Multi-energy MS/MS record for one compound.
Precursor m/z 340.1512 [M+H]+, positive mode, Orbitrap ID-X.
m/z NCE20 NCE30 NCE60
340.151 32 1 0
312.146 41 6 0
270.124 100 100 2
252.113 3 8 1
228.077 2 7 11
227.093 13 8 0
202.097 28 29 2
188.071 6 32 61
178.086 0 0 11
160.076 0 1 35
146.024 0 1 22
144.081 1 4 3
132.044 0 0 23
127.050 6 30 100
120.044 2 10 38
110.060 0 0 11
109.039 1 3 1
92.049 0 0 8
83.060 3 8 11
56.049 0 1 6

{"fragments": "270.124 C15H16N3O2+; 228.077 C12H10N3O2+; 202.097 C11H12N3O+; 188.071 C11H10NO2+; 178.086 C10H12NO2+; 160.076 C10H10NO+; 146.024 C8H4NO2+; 132.044 C8H6NO+", "formula": "C16H17N7O2", "smiles": "Cn1ccnc1C(=O)c1cccc(NC(=O)CCCn2cnnn2)c1"}
